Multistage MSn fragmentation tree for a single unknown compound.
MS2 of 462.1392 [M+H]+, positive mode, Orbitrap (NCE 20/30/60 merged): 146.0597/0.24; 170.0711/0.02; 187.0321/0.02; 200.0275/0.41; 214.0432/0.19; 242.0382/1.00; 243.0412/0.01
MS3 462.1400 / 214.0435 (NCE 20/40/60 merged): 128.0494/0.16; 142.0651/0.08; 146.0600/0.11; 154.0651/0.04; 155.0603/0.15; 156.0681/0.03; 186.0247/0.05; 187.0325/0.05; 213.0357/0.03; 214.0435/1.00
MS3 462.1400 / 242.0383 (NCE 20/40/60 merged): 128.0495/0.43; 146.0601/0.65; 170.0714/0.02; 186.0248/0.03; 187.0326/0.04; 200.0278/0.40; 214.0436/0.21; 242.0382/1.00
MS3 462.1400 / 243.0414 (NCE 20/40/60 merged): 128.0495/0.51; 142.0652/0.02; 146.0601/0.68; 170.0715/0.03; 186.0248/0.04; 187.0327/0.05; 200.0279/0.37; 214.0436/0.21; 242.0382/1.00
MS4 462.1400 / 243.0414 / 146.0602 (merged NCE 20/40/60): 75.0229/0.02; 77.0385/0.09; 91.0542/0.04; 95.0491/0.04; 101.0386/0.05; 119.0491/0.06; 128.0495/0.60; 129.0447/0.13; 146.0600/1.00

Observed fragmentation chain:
C24H21FN5O2S+, minus C13H13FN2O2 gives C11H8N3S+
C24H21FN5O2S+, minus C12H13FN2O gives C12H8N3OS+
FORMULA	C24H20FN5O2S
SMILES	O=C(CSc1nnc2ccc3ccccc3n12)N1CCC(c2noc3ccc(F)cc23)CC1
